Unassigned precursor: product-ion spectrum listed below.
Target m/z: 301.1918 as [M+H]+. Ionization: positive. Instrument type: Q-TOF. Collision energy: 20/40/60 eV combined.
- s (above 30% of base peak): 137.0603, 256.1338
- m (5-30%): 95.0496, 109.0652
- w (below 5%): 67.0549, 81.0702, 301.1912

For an [M+H]+ ion, the uncharged species has mass 301.1918 - 1.0073 = 300.1845 Da.
Candidate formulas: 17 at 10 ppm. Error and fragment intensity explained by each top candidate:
C11H24N8S +0.2 ppm, 92%
C15H25FN2O3 -1.3 ppm, 100%
C10H26ClFN6O +1.5 ppm, 88%
C18H24N2O2 +2.5 ppm, 100%
C13H25ClN6 +5.3 ppm, 92%
Coverage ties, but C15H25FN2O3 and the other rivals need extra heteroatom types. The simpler C18H24N2O2 is right (+2.5 ppm; RDBE 8).
Fragment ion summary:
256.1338 C16H18NO2+, loss of dimethylamine or ethylamine (C2H7N)
137.0603 C8H9O2+, loss of C10H16N2
109.0652 C7H9O+, loss of C11H16N2O
95.0496 C6H7O+, loss of C12H18N2O
67.0549 C5H7+, loss of C13H18N2O2
The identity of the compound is Cc1oc(C)c(C(=O)NCC(c2ccccc2)N(C)C)c1C, formula C18H24N2O2.
